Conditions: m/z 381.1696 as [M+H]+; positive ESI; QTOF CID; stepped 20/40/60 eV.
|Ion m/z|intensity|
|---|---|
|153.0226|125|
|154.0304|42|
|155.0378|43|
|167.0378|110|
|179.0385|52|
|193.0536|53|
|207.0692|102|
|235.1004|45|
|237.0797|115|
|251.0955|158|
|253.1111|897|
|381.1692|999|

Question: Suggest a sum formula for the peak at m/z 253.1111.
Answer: C13H18ClN2O+
Question: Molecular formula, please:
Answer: C18H25ClN4O3
Question: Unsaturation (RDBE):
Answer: 8
Question: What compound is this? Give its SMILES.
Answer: COCCc1noc(CNc2cc(Cl)ccc2N2CCC(CO)CC2)n1
